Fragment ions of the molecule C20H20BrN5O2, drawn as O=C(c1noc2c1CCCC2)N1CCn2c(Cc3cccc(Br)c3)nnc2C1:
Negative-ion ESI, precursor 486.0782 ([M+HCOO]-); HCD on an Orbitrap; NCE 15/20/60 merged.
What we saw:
peaks <- data.frame(mz = c(44.9978, 118.0406, 135.0311, 350.1631),
  intensity = c(1000, 111, 42, 139),
  ion = c(NA, "C6H4N3-", NA, "C19H20N5O2-"))
